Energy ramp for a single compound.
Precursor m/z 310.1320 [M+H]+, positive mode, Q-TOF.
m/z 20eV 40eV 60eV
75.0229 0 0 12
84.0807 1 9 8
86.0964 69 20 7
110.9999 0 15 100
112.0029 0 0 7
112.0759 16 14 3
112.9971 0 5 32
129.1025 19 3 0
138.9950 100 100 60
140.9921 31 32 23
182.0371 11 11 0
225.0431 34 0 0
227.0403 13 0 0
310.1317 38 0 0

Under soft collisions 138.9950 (C7H4ClO+) leads; under hard collisions 110.9999 (C6H4Cl+) leads.
{"formula": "C15H20ClN3O2", "smiles": "C=C(C)CN(C)C(=O)NCCNC(=O)c1ccc(Cl)cc1"}
